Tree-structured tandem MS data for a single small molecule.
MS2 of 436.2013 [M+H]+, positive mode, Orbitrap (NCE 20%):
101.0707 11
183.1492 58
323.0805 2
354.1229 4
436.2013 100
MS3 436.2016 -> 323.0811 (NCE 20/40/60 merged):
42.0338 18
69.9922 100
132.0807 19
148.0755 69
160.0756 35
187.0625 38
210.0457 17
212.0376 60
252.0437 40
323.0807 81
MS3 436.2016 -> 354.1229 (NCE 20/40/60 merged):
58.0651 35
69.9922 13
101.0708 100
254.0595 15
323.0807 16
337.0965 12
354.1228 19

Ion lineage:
C20H30N5O4S+ -(C7H15N)-> C13H15N4O4S+
C20H30N5O4S+ -(C6H10)-> C14H20N5O4S+
- Provide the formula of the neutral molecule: C20H29N5O4S
- Top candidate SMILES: CN(CCNC(=O)c1nnc(-c2ccc(S(=O)(=O)N(C)C)cc2)o1)C1CCCCC1
- Proper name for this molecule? N-{2-[CYCLOHEXYL(METHYL)AMINO]ETHYL}-5-[4-(DIMETHYLSULFAMOYL)PHENYL]-1,3,4-OXADIAZOLE-2-CARBOXAMIDE
